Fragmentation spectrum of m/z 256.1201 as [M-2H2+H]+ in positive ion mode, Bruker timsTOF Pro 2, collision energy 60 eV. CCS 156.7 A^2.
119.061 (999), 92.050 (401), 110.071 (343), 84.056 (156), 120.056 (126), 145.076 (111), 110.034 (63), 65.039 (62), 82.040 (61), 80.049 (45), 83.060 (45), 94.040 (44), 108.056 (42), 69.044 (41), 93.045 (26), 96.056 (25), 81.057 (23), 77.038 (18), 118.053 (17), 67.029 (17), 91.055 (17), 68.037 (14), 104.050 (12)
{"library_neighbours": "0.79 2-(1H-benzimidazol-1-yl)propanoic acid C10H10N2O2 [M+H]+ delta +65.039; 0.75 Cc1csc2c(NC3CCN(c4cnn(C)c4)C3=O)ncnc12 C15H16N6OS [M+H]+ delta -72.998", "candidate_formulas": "C13H17N5O (+3.1 ppm), C11H22N3O2P (-3.2 ppm), C13H25NS2 (+4.9 ppm), C8H17F4N5 (+8.2 ppm); 9 CHNOPSFCl formulas within 10 ppm", "formula": "C13H17N5O", "rdbe": "8", "name": "N-{1-[2-(dimethylamino)ethyl]-1H-pyrazol-3-yl}pyridine-3-carboxamide", "smiles": "CN(C)CCn1ccc(NC(=O)c2cccnc2)n1"}
